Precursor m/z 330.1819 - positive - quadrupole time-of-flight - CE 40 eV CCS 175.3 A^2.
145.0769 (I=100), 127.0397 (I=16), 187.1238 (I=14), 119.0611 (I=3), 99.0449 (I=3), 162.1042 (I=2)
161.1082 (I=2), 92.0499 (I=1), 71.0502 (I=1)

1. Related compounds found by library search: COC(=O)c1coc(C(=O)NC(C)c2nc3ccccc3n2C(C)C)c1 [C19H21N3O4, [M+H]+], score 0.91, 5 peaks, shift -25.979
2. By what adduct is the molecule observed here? [M+H]+
3. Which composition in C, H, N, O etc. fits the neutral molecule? C18H23N3O3
4. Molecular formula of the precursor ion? C18H24N3O3+
5. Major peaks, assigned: 187.1238 C12H15N2+, 145.0769 C9H9N2+, 127.0397 C6H7O3+, 119.0611 C7H7N2+
6. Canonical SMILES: COC(=O)C1CC1C(=O)NC(C)c1nc2ccccc2n1C(C)C
